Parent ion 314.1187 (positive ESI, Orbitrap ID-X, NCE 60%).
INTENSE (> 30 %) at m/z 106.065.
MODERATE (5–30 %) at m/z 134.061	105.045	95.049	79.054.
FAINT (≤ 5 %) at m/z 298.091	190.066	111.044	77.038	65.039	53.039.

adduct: [M+H-H2O]+
formula: C21H17NO3
smiles: CN(C(=O)c1ccccc1-c1ccccc1C(=O)O)c1ccccc1
